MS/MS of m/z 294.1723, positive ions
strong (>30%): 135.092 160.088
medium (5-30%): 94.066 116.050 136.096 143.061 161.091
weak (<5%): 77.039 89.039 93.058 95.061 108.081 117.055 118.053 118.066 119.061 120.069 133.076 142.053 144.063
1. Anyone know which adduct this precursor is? [M+H]+
2. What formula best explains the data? C17H19N5
3. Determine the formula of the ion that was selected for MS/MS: C17H20N5+
4. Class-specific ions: 77.039 = phenyl
5. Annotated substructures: benzene ring, pyrazole, pyrimidine
6. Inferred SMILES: Cc1cccc2ncnc(NC3CCCc4nn(C)cc43)c12
7. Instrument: Bruker timsTOF Pro 2
8. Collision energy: 20/40/60 eV combined
9. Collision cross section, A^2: 172.7
